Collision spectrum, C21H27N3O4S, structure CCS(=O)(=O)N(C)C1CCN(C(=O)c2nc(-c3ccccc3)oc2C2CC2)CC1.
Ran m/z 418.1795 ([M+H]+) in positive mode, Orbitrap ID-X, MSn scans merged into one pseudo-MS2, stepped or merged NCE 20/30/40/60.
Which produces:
[51.0229, 7%]
[53.0385, 15%]
[69.0334, 14%]
[95.0491, 7%]
[103.0541, 14%]
[104.0494, 25%]
[129.0698, 10%]
[156.0806, 10%]
[184.0756, 92%]
[212.0706, 28%]
[230.0811, 100%]
[295.1444, 26%]
